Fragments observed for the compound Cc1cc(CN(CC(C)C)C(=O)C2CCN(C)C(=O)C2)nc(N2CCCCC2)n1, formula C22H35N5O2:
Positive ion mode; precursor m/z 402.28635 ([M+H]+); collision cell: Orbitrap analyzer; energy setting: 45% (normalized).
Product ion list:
<mz_array>44.04935 84.08046 112.07538 122.05976 140.07036 205.14471 262.21507 263.22304</mz_array>
<intensity_array>4.1 2.5 15.5 3.6 100.0 2.7 6.8 18.7</intensity_array>
